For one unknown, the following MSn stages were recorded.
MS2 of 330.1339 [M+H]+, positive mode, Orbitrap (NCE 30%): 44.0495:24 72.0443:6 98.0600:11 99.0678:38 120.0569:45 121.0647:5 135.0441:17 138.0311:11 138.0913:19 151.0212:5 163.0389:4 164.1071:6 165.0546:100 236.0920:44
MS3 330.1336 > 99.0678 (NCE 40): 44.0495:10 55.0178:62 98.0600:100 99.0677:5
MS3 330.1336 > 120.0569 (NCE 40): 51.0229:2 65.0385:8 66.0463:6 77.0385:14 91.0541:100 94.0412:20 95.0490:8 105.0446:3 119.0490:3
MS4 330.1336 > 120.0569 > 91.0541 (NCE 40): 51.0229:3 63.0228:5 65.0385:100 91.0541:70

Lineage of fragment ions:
C18H20NO5+ -(C13H11O4)-> C5H9NO+
C18H20NO5+ -(C10H12NO4)-> C8H8O+ -(CHO)-> C7H7+
{"formula": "C18H19NO5", "smiles": "O(c1ccc2c(c1)OCO2)C(C)C(=O)NCCOc1ccccc1"}
